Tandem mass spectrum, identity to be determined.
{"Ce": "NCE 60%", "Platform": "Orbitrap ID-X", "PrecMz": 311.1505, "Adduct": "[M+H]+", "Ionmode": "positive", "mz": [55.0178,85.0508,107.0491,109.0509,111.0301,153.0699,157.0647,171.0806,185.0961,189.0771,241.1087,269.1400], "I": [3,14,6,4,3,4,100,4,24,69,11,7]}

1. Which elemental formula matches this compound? C17H18N4O2
2. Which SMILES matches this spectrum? CCOc1ccc(C2C3=C(CCCC3=O)Nc3ncnn32)cc1
3. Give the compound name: 9-(4-ethoxyphenyl)-5,6,7,9-tetrahydro[1,2,4]triazolo[5,1-b]quinazolin-8(4H)-one
